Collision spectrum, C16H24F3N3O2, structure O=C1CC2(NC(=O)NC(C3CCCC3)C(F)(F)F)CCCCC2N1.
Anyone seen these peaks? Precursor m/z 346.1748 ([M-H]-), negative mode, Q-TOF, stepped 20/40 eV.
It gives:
HIGH: [189.084 209.092 [C8H12F3N2O-]]
MID: [136.075 [C8H10NO-] 139.086 [C7H11N2O-] 179.083 [C9H11N2O2-] 306.165 326.170 [C16H22F2N3O2-]]
LOW: [346.172 [C16H23F3N3O2-]]
Collision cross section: 178.2
